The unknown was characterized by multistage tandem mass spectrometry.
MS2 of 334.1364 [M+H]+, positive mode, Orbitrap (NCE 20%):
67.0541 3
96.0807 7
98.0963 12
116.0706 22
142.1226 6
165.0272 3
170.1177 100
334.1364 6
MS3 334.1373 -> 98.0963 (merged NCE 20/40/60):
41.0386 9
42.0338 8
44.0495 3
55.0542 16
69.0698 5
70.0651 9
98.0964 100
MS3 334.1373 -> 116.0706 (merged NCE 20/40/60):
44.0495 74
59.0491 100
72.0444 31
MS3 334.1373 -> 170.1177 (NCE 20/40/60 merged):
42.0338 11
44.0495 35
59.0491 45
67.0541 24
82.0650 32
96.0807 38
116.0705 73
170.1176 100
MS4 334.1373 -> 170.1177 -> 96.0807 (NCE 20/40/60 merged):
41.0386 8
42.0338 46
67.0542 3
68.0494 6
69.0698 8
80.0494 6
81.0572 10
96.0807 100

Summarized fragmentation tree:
C14H19F3N3O3+ -(C8H7F3N2O3)-> C6H12N+
C14H19F3N3O3+ -(C9H9F3N2O)-> C5H10NO2+
C14H19F3N3O3+ -(C5H3F3N2O)-> C9H16NO2+ -(C3H6O2)-> C6H10N+
Formula	C14H18F3N3O3
Smiles	CCOCC(=O)N1CCC(Oc2nccc(C(F)(F)F)n2)CC1
